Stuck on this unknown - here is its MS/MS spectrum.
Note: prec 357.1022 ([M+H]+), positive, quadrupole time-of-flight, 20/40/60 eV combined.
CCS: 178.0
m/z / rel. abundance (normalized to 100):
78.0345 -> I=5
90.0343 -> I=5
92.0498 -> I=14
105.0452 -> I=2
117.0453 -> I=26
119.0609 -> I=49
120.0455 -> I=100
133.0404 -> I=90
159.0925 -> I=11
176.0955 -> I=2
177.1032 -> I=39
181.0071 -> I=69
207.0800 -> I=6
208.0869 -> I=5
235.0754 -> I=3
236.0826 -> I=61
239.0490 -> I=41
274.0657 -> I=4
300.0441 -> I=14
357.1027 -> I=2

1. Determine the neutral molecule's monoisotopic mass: 356.0943
2. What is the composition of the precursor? C17H17N4O3S+
3. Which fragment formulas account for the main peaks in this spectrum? 239.0490 C10H11N2O3S+; 181.0071 C7H5N2O2S+; 177.1032 C10H13N2O+; 133.0404 C7H5N2O+; 120.0455 C7H6NO+; 119.0609 C7H7N2+; 117.0453 C7H5N2+; 92.0498 C6H6N+
4. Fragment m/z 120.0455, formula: C7H6NO+
5. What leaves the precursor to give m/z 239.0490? C7H6N2
6. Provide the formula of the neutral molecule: C17H16N4O3S
7. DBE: 12
8. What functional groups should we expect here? amide; aniline nitrogen; sulfonamide; benzene ring; pyridine
9. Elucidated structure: C=CCNC(=O)c1ccccc1NS(=O)(=O)c1c[nH]c2ncccc12
